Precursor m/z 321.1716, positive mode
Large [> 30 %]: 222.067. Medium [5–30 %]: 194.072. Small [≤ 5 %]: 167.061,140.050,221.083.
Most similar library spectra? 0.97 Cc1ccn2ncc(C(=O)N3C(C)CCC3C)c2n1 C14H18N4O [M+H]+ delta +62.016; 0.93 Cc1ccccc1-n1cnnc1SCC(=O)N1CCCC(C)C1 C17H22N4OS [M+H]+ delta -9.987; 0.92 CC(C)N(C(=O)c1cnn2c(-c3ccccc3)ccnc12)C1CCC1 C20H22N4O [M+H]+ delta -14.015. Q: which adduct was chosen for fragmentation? [M+H]+. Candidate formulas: C19H20N4O (+1.9 ppm), C15H28O5S (-4.4 ppm), C14H20F4N4 (+6.0 ppm), C8H22F2N6O5 (+7.3 ppm); 30 CHNOPSFCl formulas within 10 ppm. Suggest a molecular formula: C19H20N4O. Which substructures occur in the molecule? amide, benzene ring, pyrazole, pyrimidine. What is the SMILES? c1ccccc1-c1ccnc2c(C(=O)N(CC)CC3CC3)cnn12. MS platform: Bruker timsTOF Pro 2. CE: 40 eV. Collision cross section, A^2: 177.2.
